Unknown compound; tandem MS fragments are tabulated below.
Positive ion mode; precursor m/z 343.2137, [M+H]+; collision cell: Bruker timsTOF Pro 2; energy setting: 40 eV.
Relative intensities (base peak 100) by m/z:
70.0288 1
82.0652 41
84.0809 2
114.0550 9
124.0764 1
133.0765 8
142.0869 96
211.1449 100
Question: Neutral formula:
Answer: C19H26N4O2
Question: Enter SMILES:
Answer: c1(C2CCCN2CCC(=O)N2CCOCC2)nc2ccccc2n1C
Question: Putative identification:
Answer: 3-[2-(1-methyl-1H-1,3-benzodiazol-2-yl)pyrrolidin-1-yl]-1-(morpholin-4-yl)propan-1-one
